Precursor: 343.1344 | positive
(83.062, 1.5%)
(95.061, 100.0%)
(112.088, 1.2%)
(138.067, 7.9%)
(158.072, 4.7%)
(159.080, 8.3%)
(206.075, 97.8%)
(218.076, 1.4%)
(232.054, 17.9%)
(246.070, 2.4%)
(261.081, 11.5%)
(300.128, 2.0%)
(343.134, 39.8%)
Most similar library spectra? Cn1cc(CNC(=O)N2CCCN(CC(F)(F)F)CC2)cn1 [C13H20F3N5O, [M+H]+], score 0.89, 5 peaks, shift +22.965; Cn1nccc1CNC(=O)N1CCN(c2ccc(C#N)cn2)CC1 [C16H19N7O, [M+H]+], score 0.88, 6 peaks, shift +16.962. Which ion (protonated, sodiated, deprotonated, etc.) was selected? [M+H]+. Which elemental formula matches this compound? C16H18N6OS. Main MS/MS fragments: 261.081 C12H13N4OS+, 232.054 C11H10N3OS+, 206.075 C10H12N3S+, 138.067 C6H8N3O+, 95.061 C5H7N2+. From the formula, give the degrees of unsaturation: 11. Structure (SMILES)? CSc1cnn(-c2ccccc2)c1NC(=O)NCc1ccnn1C. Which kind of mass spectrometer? Bruker timsTOF Pro 2. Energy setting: 20 eV. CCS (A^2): 184.6.
